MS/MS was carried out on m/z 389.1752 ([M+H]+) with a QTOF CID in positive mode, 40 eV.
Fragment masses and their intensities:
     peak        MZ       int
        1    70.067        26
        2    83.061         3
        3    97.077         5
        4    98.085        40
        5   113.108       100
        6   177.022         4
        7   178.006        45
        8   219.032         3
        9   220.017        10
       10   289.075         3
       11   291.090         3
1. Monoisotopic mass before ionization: 388.1666
2. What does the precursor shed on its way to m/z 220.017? C9H19N3
3. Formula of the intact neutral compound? C20H25ClN4O2
4. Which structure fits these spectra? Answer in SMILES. Cc1onc(-c2cccc(Cl)c2)c1C(=O)N1CC(CN2CCN(C)CC2)C1
